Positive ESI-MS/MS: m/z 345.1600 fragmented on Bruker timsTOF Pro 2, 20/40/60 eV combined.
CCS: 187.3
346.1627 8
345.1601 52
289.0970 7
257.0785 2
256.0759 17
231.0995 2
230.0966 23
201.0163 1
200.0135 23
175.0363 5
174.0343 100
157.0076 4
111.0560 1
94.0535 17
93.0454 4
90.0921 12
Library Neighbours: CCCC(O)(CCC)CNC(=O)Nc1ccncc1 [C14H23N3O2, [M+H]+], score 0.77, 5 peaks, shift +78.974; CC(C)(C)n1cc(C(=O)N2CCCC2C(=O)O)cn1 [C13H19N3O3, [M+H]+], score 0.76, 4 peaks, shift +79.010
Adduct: [M+H]+
Neutral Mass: 344.1518
Candidate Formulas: C22H20N2O2 (+0.7 ppm), C12H29N2O5PS (-2.2 ppm), C14H24N4O4S (+2.6 ppm), C12H26F2N4OS2 (+3.2 ppm), C12H23F3N4O2S (+9.7 ppm); 63 CHNOPSFCl formulas within 10 ppm
Formula: C14H24N4O4S
Fragments: 289.0970 C10H17N4O4S+, 256.0759 C10H14N3O3S+, 230.0966 C9H16N3O2S+, 157.0076 C5H5N2O2S+, 94.0535 C5H6N2+, 93.0454 C5H5N2+, 90.0921 C4H12NO+
Rdbe: 5
Name: 1-[5-(tert-butylsulfamoyl)pyridin-2-yl]-3-(1-hydroxybutan-2-yl)urea
Smiles: CCC(CO)NC(=O)Nc1ccc(S(=O)(=O)NC(C)(C)C)cn1
